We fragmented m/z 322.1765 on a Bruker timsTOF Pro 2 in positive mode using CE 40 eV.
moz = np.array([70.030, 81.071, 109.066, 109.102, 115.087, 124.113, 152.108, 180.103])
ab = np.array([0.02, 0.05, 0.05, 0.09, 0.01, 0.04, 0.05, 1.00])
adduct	[M+H]+
formula	C16H23N3O4
groups	amide, lactam, imide
name	2-(1,3-dioxo-octahydro-1H-isoindol-2-yl)-N-(2-oxopiperidin-3-yl)propanamide
smiles	CC(C(=O)NC1CCCNC1=O)N1C(=O)C2CCCCC2C1=O
